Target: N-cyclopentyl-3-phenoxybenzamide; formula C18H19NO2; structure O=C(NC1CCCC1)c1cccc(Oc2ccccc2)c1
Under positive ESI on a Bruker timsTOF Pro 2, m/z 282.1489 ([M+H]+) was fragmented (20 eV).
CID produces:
large: 214.0871 / 282.1493
medium: 171.0812 / 197.0604
small: 153.0705
